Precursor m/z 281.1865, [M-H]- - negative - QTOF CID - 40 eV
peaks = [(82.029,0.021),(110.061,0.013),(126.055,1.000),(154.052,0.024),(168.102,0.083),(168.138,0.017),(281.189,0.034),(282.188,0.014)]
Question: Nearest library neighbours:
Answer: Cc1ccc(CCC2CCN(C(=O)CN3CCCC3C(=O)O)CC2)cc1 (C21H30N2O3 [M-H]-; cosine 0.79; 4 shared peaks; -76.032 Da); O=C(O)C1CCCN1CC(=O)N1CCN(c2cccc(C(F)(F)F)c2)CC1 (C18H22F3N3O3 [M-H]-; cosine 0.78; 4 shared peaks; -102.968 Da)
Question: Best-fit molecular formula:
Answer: C15H26N2O3
Question: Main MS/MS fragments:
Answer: 126.055 C6H8NO2-
Question: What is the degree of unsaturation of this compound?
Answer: 4
Question: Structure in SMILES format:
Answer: CC1CCC(N(C)C(=O)CN2CCC(C(=O)O)C2)CC1
Question: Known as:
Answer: 1-{[methyl(4-methylcyclohexyl)carbamoyl]methyl}pyrrolidine-3-carboxylic acid
